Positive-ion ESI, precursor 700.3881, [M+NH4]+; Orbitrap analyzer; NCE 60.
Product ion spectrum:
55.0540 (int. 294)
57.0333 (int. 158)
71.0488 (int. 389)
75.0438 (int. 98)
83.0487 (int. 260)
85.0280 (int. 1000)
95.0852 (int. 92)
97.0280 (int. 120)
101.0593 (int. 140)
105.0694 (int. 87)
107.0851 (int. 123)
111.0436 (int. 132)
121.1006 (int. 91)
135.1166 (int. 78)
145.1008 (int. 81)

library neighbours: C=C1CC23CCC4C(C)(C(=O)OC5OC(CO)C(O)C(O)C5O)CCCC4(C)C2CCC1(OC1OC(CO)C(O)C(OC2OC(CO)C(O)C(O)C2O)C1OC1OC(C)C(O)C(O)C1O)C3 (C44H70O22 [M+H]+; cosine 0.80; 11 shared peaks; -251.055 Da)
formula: C35H54O13
fragments: 111.0436 C6H7O2+; 107.0851 C8H11+; 101.0593 C5H9O2+; 85.0280 C4H5O2+; 83.0487 C5H7O+; 71.0488 C4H7O+; 57.0333 C3H5O+; 55.0540 C4H7+
class: Steroid lactones
np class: Terpenoids / Steroids
groups: lactone, alcohol, glycoside, steroid-type tetracycle
smiles: CC1OC(OC2CCC3(C)C(CCC4C3CCC3(C)C(C5=CC(=O)OC5)CCC43O)C2)C(OC2OC(CO)C(O)C(O)C2O)C(O)C1O
